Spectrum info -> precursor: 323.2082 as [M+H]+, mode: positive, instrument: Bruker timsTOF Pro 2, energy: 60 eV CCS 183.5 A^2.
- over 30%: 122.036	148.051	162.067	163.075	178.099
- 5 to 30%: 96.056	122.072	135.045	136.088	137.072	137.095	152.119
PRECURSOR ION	C16H27N4O3+
FORMULA	C16H26N4O3
SMILES	CC(C)(C)c1ncc(NC(=O)NCC2(CCO)CCOC2)cn1
